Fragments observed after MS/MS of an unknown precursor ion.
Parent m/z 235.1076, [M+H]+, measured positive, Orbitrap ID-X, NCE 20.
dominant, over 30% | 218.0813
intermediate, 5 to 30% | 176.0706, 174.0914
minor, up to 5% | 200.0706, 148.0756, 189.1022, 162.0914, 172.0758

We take [M+H]+, so the intact neutral weighs 235.1076 - 1.0073 = 234.1003 Da.
5 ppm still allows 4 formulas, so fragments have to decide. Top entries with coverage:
C10H16F2N2S +0.4 ppm, 68%
C12H14N2O3 -0.5 ppm, 97%
C7H15ClN6O +3.1 ppm, 0%
C6H15N6O2P +3.9 ppm, 22%
The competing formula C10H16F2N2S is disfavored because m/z 176.0706, explained by C12H14N2O3 as C10H10NO2+, is not a subformula ion of it.
Formula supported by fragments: C12H14N2O3, -0.5 ppm, RDBE 7.
Peak-by-peak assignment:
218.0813 C12H12NO3+, loss of ammonia (H3N)
200.0706 C12H10NO2+, loss of H5NO
176.0706 C10H10NO2+, loss of C2H5NO
174.0914 C11H12NO+, loss of CH3NO2
Suggested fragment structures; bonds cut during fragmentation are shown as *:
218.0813 *C(Cc1c[nH]c2ccc(OC)cc12)C(=O)O
200.0706 *C(=O)C(*)Cc1c[nH]c2ccc(OC)cc12
174.0914 *C(*)Cc1c[nH]c2ccc(OC)cc12
Output: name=5-Methoxy-dl-tryptophan; formula=C12H14N2O3; smiles=COc1ccc2[nH]cc(CC(N)C(=O)O)c2c1
Organisms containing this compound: Solanum lycopersicum
